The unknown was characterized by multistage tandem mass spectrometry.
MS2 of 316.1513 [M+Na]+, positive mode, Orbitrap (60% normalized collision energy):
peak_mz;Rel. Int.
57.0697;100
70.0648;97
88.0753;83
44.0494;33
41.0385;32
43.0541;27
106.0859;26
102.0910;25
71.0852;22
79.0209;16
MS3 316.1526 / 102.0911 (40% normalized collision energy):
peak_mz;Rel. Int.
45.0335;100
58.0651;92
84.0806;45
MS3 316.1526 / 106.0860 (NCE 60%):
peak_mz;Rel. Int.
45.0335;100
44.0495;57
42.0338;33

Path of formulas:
C16H23NNaO4+, minus C11H11NaO3 gives C5H12NO+
Formula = C16H23NO4
Smiles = C(=O)(CCCCC)NC(Cc1ccc(O)cc1)C(=O)OC
Name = Defensamide
